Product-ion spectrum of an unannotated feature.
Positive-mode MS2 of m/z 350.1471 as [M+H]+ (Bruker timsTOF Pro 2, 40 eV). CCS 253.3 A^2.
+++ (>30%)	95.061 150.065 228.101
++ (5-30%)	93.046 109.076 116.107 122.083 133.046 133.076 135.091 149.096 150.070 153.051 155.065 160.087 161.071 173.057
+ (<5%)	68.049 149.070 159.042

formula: C18H18F3N3O
smiles: Cc1cnc(C(=O)N(C2CC2)C(C)c2cccc(C(F)(F)F)c2)cn1
name: N-cyclopropyl-5-methyl-N-{1-[3-(trifluoromethyl)phenyl]ethyl}pyrazine-2-carboxamide
